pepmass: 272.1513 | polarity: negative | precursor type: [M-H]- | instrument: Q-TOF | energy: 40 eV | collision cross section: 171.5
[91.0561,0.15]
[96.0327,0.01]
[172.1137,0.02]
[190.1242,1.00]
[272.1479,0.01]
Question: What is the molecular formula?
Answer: C14H19N5O
Question: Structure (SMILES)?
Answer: CC(C)(C)Cc1ccccc1C(=O)NCc1nnn[nH]1
